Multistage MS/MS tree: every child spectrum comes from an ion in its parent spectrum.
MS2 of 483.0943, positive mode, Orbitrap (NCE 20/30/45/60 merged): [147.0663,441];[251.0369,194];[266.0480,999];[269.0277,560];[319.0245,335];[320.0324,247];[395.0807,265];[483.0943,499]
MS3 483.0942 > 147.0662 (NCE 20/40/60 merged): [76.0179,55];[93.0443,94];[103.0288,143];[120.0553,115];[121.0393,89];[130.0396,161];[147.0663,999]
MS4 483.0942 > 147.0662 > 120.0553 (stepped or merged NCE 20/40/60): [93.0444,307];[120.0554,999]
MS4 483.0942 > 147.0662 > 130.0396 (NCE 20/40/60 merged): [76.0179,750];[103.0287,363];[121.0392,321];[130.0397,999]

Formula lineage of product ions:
C23H15ClF3N6O+ -(C16H8ClF3N2O)-> C7H7N4+ -(CHN)-> C6H6N3+
C23H15ClF3N6O+ -(C16H8ClF3N2O)-> C7H7N4+ -(H3N)-> C7H4N3+
{"adduct": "[M+H]+", "formula": "C23H14ClF3N6O", "smiles": "[O-][n+]1cccc(-c2nc3c(Cl)cccc3cc2C(Nc2ncnc3cccnc23)C(F)(F)F)c1", "name": "Seletalisib"}
